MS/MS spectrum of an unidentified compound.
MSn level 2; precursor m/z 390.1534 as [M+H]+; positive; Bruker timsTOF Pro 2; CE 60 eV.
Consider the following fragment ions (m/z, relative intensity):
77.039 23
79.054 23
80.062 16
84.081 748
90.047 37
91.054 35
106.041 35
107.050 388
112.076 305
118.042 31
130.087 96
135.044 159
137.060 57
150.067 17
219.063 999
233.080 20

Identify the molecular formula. C18H22F3NO5
Write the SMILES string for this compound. COc1cc(CCC(=O)N2CCCC(C(=O)O)C2)ccc1OCC(F)(F)F
Common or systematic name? 1-{3-[3-methoxy-4-(2,2,2-trifluoroethoxy)phenyl]propanoyl}piperidine-3-carboxylic acid
